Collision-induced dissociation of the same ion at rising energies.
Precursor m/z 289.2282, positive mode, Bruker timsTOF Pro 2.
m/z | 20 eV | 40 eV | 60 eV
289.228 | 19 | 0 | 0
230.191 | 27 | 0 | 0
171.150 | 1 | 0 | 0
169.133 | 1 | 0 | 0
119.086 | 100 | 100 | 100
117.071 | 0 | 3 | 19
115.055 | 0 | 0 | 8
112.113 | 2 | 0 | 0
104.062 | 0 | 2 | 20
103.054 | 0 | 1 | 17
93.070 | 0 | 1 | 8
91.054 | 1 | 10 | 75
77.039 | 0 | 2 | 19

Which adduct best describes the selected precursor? [M+H]+
Fragment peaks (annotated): 230.191 C16H24N+; 119.086 C9H11+; 117.071 C9H9+; 104.062 C8H8+; 103.054 C8H7+; 91.054 C7H7+; 77.039 C6H5+
Molecular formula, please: C18H28N2O
Structure, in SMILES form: Cc1ccc(CNC(CC(N)=O)C2CCCCC2)c(C)c1
